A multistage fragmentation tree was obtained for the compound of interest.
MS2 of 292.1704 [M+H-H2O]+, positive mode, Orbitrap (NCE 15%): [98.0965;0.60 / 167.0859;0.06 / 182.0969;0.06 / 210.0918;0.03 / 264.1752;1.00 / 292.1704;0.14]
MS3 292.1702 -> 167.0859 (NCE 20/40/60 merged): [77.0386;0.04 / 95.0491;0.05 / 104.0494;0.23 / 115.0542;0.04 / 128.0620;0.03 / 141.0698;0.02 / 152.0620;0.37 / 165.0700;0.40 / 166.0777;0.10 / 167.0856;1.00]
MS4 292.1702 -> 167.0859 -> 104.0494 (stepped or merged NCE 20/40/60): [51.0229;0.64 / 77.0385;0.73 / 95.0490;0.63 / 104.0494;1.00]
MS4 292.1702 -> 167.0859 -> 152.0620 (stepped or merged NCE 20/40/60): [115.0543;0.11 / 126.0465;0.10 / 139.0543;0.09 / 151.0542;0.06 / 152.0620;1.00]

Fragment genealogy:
C20H22NO+ -(C7H11NO)-> C13H11+ -(CH3)-> C12H8+
1. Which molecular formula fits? C20H23NO2
2. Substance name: Benzenamine, N-cyclohexyl-alpha-hydroxy-alpha-phenyl-
3. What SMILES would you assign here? c1ccccc1C(O)(C(=O)NC1CCCCC1)c1ccccc1
